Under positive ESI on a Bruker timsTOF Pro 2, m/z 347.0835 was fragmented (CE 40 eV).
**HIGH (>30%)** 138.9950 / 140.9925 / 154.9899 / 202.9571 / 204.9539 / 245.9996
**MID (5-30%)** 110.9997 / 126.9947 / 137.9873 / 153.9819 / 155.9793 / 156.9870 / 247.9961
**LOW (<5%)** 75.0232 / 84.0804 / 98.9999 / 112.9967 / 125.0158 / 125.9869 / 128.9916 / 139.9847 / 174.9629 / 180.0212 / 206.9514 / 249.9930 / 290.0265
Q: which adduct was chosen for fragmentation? [M+H]+. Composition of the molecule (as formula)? C14H19ClN2O4S. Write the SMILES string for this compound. CC1CN(C(=O)c2cc(S(=O)(=O)N(C)C)ccc2Cl)CCO1.
